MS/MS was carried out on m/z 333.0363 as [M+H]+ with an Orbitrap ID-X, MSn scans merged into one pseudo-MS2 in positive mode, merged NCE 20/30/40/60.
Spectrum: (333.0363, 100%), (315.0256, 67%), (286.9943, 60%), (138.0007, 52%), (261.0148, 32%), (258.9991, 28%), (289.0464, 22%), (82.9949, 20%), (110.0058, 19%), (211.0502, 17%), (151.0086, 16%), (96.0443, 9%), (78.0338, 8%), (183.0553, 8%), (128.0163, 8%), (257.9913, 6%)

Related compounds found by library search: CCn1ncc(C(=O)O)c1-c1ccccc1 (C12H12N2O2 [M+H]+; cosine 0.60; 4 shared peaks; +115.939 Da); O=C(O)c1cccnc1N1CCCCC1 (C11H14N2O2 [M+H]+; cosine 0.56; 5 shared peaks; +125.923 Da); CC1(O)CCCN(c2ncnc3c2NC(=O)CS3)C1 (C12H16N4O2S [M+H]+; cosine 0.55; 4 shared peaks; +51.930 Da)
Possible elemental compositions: C15H12N2O3S2 (+0.3 ppm), C11H9FN2O9 (-0.6 ppm), C11H8F3N4O3P (+1.2 ppm), C23H8OS (-1.7 ppm), C12H10F6O2S (-4.7 ppm); 58 CHNOPSFCl formulas within 5 ppm
Proposed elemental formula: C15H12N2O3S2
Peak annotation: 315.0256 C15H11N2O2S2+, 286.9943 C13H7N2O2S2+, 138.0007 C6H4NOS+
What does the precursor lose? H2O (water) to 315.0256; C2H6O (ethanol) to 286.9943
Which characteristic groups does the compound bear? carboxylic acid, benzene ring, pyridine, thiazole
Give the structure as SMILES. CCOc1ccc2nc(Sc3ncccc3C(=O)O)sc2c1
